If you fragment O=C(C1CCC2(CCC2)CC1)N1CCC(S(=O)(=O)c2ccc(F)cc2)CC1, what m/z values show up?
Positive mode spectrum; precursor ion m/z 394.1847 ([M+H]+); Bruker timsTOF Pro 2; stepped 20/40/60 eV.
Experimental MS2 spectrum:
67.0544 / 115 C5H7+; 79.0543 / 132 C6H7+; 81.0700 / 816 C6H9+; 84.0810 / 192 C5H10N+; 123.1171 / 239 C9H15+; 244.0807 / 817 C11H15FNO2S+; 246.0779 / 56; 394.1857 / 999 C21H29FNO3S+
Collision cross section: 196.3
